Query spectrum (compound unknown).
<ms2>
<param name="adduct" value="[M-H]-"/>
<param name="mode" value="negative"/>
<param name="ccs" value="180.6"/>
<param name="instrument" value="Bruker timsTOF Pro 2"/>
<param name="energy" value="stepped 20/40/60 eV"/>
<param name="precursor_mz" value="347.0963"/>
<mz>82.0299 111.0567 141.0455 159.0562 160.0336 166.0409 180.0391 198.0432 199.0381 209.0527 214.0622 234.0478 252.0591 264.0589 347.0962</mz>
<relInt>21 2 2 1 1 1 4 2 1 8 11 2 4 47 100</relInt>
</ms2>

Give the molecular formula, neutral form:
C16H14F2N4O3
SMILES:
Cc1cc(CNC(=O)c2c[nH]nc2-c2cccc(OC(F)F)c2)no1
Library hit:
3-[3-(difluoromethoxy)phenyl]-N-[(5-methyl-1,2-oxazol-3-yl)methyl]-1H-pyrazole-4-carboxamide
